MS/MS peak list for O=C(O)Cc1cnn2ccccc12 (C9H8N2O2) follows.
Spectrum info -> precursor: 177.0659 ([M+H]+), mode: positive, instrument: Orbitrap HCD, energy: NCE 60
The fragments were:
masses = [78.034, 93.057, 95.049, 96.044, 104.049, 106.065, 118.052, 131.060];
heights = [14, 15, 7, 64, 100, 17, 17, 54];
label = ["", "", "", "", "", "", "C7H6N2+", "C8H7N2+"]
